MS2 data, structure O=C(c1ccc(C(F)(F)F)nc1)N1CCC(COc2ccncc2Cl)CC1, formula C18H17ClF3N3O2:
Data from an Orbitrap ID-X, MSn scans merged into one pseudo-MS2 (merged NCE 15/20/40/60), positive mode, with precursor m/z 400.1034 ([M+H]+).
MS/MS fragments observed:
MZ         Int.       label
--------------------------------
65.0385    6          C5H5+
81.0700    3          C6H9+
84.0808    4          C5H10N+
91.0541    32
104.0130   4          C6H2NO+
114.0349   3
130.0055   26         C5H5ClNO+
142.0298   5
146.0212   13         C6H3F3N+
164.0318   52
174.0164   100        C7H3F3NO+
271.1054   83         C13H14F3N2O+
400.1031   12         C18H18ClF3N3O2+
